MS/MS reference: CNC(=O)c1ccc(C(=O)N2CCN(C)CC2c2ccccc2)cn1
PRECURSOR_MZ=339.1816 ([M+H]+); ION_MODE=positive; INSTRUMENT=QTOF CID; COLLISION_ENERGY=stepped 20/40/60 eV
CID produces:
strong (>30%): 134.0967 [C9H12N+] 163.0507 [C8H7N2O2+] 206.0932 [C10H12N3O2+]
medium (5-30%): 80.0500 [C5H6N+] 106.0291 [C6H4NO+] 108.0447 [C6H6NO+] 135.0557 [C7H7N2O+] 339.1820 [C19H23N4O2+]
Collision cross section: 191.3
